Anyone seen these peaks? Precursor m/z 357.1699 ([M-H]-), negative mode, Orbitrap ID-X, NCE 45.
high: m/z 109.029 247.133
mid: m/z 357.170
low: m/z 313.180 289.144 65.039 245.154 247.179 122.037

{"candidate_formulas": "C13H30N2O7S (-0.5 ppm), C11H24F2N6O5 (-1.3 ppm), C21H26O5 (-2.4 ppm), C10H28ClN8O2P (+2.9 ppm), C9H24ClFN10O2 (+4.3 ppm); 31 CHNOPSFCl formulas within 5 ppm", "formula": "C21H26O5", "fragments": "313.180 C20H25O3-; 247.133 C15H19O3-; 109.029 C6H5O2-", "groups": "ketone; phenol; benzene ring; long alkyl chain", "smiles": "c1cc(O)c(O)cc1CCCCCCCCC(=O)c1c(O)cccc1O", "name": "Malabaricone C"}
